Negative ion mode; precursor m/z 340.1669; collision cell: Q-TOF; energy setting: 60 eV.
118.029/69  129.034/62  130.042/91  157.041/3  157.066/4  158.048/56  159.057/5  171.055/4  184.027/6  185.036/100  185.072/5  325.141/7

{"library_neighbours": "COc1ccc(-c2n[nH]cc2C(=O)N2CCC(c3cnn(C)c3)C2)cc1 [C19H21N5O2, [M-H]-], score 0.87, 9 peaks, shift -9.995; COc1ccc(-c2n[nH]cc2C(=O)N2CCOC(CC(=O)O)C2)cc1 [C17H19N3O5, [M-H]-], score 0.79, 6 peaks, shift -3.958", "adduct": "[M-H]-", "neutral_mass": "341.1739", "formula": "C19H23N3O3", "fragments": "325.141 C18H19N3O3-; 185.072 C11H9N2O-; 185.036 C10H5N2O2-; 184.027 C10H4N2O2-; 171.055 C10H7N2O-; 159.057 C9H7N2O-; 158.048 C9H6N2O-; 130.042 C7H4N3-", "neutral_losses": "CH3 (a methyl radical) to 325.141", "name": "4-[3-(4-methoxyphenyl)-1H-pyrazole-4-carbonyl]-octahydro-2H-1,4-benzoxazine", "smiles": "COc1ccc(-c2n[nH]cc2C(=O)N2CCOC3CCCCC32)cc1"}
